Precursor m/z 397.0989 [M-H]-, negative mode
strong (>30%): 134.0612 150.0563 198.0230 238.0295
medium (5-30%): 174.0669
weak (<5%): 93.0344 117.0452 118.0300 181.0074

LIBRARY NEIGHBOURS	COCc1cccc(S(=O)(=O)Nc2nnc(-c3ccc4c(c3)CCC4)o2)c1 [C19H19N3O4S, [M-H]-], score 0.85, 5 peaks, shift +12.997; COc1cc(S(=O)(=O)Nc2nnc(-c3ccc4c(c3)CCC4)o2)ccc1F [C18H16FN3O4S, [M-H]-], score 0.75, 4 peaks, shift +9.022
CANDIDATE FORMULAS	C25H19O3P (-2.5 ppm), C11H14F4N8O4 (-3.1 ppm), C19H18N4O4S (+3.3 ppm), C18H22O8S (+6.6 ppm), C15H20F2O10 (+9.4 ppm); 197 CHNOPSFCl formulas within 10 ppm
FORMULA	C19H18N4O4S
NAME	4-{[5-(2,3-dihydro-1H-inden-5-yl)-1,3,4-oxadiazol-2-yl]sulfamoyl}-N-methylbenzamide
SMILES	CNC(=O)c1ccc(S(=O)(=O)Nc2nnc(-c3ccc4c(c3)CCC4)o2)cc1
INSTRUMENT	Bruker timsTOF Pro 2
COLLISION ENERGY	40 eV
CCS	203.9
